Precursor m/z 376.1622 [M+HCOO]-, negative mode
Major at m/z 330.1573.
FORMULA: C16H21N5O3
PRECURSOR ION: C17H22N5O5-
FRAGMENTS: 330.1573 C16H20N5O3-
NEUTRAL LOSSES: CH2O2 (formic acid from the adduct) to 330.1573
SMILES: Cc1nn(C)c2ncc(NC(=O)N3CCOC4(CCOC4)C3)cc12
INSTRUMENT: Orbitrap ID-X
COLLISION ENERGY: NCE 15%
